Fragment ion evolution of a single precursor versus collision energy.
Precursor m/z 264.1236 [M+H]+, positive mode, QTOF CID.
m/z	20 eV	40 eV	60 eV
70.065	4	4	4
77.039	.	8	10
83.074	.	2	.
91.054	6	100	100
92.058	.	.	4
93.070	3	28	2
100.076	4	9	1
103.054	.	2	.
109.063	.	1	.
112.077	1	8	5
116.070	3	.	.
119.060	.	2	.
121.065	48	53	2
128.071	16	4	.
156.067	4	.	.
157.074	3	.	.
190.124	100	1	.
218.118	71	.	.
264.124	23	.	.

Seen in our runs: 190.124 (C12H16NO+) tops the low-energy scan, 91.054 (C7H7+) tops the high-energy scan.
FORMULA	C14H17NO4
SMILES	Cc1ccc(OCC(=O)N2CCCC2C(=O)O)cc1
